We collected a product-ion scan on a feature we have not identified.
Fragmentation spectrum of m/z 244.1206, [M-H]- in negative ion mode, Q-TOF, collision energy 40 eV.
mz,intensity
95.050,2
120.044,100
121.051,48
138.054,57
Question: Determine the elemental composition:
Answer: C12H15N5O
Question: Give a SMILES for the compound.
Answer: Cc1ccc(CNc2[nH]nc(C)c2C(N)=O)nc1
